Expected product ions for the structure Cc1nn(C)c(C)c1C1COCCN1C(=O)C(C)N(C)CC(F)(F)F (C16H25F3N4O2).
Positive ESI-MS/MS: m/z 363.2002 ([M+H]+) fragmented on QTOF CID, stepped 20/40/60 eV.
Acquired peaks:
mz I
72.0450 4
90.0719 2
111.0926 5
123.0926 2
137.1084 5
140.0691 100
153.1032 12
211.1060 4
363.2012 54
CCS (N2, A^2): 180.5
